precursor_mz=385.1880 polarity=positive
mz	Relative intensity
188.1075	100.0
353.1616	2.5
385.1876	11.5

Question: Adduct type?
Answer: [M+H]+
Question: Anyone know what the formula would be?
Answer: C20H24N4O4
Question: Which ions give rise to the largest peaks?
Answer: 188.1075 C12H14NO+
Question: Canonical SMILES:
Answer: COCCn1nc(C(=O)NC(CN2CCCC2=O)c2ccccc2)ccc1=O
Question: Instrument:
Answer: Bruker timsTOF Pro 2
Question: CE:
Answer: 20 eV
Question: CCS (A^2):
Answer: 192.0
